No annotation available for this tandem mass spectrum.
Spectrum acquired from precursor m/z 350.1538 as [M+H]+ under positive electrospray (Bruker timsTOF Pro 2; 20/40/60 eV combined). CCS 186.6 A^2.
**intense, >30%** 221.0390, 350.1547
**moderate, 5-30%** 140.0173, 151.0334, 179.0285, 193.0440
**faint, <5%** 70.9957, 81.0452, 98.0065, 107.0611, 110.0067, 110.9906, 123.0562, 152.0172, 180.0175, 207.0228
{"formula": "C17H23N3O3S", "smiles": "c1(C)noc(C)c1-c1nc(C)c(C(=O)N2CCC(COCC)C2)s1"}
